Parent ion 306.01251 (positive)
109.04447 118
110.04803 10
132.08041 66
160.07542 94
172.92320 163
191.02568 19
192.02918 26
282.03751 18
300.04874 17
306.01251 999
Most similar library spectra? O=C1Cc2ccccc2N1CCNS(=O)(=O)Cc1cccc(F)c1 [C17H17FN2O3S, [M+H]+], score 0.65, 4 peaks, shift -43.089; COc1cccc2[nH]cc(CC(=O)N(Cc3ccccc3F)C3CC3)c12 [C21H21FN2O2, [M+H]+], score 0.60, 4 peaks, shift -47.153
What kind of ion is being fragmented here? [M+H]+
Proposed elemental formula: C14H12BrNO2
Which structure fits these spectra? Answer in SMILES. c12ccc(NC(=O)c3ccc(Br)o3)cc1CCC2
Identify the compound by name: 5-bromo-N-(2,3-dihydro-1H-inden-5-yl)-2-furamide
Which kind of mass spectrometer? Orbitrap ID-X
Collision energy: NCE 20%
